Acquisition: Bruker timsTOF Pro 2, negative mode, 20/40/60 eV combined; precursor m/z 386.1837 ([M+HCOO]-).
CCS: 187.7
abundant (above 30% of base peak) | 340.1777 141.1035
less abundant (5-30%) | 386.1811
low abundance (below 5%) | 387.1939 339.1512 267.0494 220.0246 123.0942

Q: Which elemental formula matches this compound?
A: C18H23N5O2
Q: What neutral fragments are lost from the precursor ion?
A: CH2O2 (formic acid from the adduct) to 340.1777
Q: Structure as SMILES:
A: NC(=O)CC1CCN(C(=O)NCc2cccc(-n3cccn3)c2)CC1
